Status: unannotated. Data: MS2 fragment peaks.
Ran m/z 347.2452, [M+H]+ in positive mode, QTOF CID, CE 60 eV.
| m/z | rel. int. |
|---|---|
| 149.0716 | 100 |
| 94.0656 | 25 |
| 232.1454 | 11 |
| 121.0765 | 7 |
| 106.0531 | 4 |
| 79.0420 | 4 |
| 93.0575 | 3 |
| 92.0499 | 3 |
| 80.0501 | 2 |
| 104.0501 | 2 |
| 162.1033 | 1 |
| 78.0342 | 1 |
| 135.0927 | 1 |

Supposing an [M+H]+ ion, M works out to 347.2452 - 1.0073 = 346.2379 Da.
Considering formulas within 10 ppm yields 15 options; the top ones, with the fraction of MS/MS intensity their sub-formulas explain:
C19H30N4O2 +3.0 ppm, 100%
C14H31ClN8 +5.5 ppm, 88%
C14H28F2N8 -7.4 ppm, 92%
C12H27FN10O +7.5 ppm, 38%
C24H30N2 -8.6 ppm, 32%
Fragment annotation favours C19H30N4O2, with a +3.0 ppm error and RDBE of 7.
Here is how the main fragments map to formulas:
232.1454 C13H18N3O+, loss of C6H13NO
149.0716 C8H9N2O+, loss of C11H22N2O
121.0765 C7H9N2+, loss of C12H22N2O2
106.0531 C6H6N2+, loss of C13H25N2O2
94.0656 C6H8N+, loss of C13H23N3O2
93.0575 C6H7N+, loss of C13H24N3O2
79.0420 C5H5N+, loss of C14H26N3O2
Suggested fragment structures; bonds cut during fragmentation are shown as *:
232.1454 *CC1CCCN1C(=O)c1ccc(N(C)C)nc1
149.0716 *C(=O)c1ccc(N(C)C)nc1
121.0765 *c1ccc(N(C)C)nc1
79.0420 *c1ccc(*)nc1
Here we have 5-{2-[(2,6-dimethylmorpholin-4-yl)methyl]pyrrolidine-1-carbonyl}-N,N-dimethylpyridin-2-amine, C19H30N4O2, whose SMILES is n1cc(C(=O)N2CCCC2CN2CC(C)OC(C)C2)ccc1N(C)C.
